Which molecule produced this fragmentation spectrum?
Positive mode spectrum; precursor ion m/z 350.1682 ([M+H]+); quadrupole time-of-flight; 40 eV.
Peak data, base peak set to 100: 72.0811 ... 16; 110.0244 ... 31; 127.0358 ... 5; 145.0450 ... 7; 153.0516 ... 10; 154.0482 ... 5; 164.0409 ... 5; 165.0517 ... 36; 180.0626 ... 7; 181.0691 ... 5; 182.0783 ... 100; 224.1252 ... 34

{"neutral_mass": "349.1602", "precursor_ion": "C18H22F2N3O2+", "fragments": "224.1252 C13H16F2N+; 182.0783 C10H10F2N+; 165.0517 C10H7F2+; 110.0244 C5H4NO2+; 72.0811 C4H10N+", "formula": "C18H21F2N3O2", "rdbe": "9", "groups": "amide; tertiary amine; benzene ring; pyrrolidine; aryl fluoride", "smiles": "C1CC(NC(=O)c2cc(C)on2)C(c2ccc(F)c(F)c2)N1C(C)C"}
